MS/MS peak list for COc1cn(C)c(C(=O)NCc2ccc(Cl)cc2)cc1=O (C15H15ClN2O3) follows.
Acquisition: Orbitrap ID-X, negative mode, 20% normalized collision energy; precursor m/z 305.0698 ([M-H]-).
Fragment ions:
(67.966, 2%) / (106.029, 3%) C6H4NO- / (122.024, 3%) C6H4NO2- / (123.032, 3%) / (135.995, 10%)
(138.011, 8%) C7H5ClN- / (138.055, 100%) C7H8NO2- / (166.006, 20%) C8H5ClNO- / (182.045, 4%) / (305.069, 42%) C15H14ClN2O3-
